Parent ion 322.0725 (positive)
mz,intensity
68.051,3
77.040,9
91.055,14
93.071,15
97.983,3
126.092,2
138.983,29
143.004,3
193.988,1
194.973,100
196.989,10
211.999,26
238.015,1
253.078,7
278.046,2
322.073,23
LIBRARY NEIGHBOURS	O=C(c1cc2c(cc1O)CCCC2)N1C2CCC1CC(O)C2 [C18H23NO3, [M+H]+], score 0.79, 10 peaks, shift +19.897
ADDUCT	[M+H]+
NEUTRAL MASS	321.0646
FORMULA	C13H14F3NO3S
FRAGMENTS	211.999 C6H5F3NO2S+, 194.973 C6H2F3O2S+, 138.983 C4H2F3S+
RDBE	6
SMILES	O=C(c1ccc(SC(F)(F)F)o1)N1C2CCC1CC(O)C2
INSTRUMENT	Bruker timsTOF Pro 2
COLLISION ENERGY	40 eV
CCS	166.3
